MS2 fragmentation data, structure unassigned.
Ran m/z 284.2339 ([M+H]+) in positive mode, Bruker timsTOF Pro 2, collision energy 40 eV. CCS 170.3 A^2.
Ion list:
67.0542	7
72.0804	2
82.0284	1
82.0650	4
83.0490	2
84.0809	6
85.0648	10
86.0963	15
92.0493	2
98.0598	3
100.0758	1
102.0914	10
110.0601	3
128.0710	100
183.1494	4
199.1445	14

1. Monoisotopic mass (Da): 283.2260
2. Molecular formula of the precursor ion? C15H30N3O2+
3. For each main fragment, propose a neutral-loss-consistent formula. 199.1445 C10H19N2O2+; 183.1494 C10H19N2O+; 128.0710 C6H10NO2+; 102.0914 C5H12NO+; 86.0963 C5H12N+; 85.0648 C5H9O+; 84.0809 C5H10N+; 67.0542 C5H7+
4. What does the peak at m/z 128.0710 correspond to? C6H10NO2+
5. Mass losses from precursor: C5H11N (piperidine) to 199.1445
6. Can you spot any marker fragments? 84.0809 = tetrahydropyridinium (piperidine type)
7. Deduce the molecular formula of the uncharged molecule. C15H29N3O2
8. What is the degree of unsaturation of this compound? 3
9. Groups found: alcohol; tertiary amine; urea; piperidine; pyrrolidine
10. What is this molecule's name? 3-(hydroxymethyl)-N-[2-methyl-2-(piperidin-1-yl)propyl]pyrrolidine-1-carboxamide
11. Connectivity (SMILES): CC(C)(CNC(=O)N1CCC(CO)C1)N1CCCCC1
